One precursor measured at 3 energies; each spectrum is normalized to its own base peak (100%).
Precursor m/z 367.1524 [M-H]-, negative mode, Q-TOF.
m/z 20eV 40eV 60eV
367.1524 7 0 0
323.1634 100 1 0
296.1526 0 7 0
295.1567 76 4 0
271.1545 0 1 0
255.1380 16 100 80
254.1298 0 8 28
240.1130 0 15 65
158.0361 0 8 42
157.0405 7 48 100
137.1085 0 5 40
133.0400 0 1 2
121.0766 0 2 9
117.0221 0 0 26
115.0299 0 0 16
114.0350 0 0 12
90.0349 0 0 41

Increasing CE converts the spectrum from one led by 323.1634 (C17H19N6O-) to one led by 157.0405 (C9H5N2O-).
{"fragments": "323.1634 C17H19N6O-; 254.1298 C15H16N3O-; 240.1130 C14H14N3O-; 158.0361 C8H4N3O-; 157.0405 C9H5N2O-; 137.1085 C8H13N2-; 90.0349 C6H4N-", "formula": "C18H20N6O3", "smiles": "Cn1nc(C(C)(C)C)cc1C(=O)Nc1cccc(-n2cc(C(=O)O)nn2)c1"}
